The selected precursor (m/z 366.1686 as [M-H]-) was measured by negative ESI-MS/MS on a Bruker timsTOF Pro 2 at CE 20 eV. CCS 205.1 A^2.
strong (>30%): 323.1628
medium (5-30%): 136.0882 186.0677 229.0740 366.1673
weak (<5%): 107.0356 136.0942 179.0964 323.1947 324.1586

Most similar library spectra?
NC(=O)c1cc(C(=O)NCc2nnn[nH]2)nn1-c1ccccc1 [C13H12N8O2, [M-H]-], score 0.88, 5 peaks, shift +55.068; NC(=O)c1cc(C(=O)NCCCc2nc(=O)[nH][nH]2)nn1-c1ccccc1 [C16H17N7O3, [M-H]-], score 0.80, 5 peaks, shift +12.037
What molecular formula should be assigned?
C18H21N7O2
Major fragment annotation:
324.1586 C16H18N7O-, 323.1628 C17H19N6O-, 229.0740 C11H9N4O2-, 186.0677 C10H8N3O-, 136.0882 C7H10N3-
double_bond_equivalents:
12
Predicted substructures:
amide; benzene ring; pyrazole
Canonical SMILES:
n1(-c2ccccc2)nc(C(=O)NC(c2nnc(C)[nH]2)C(C)C)cc1C(N)=O
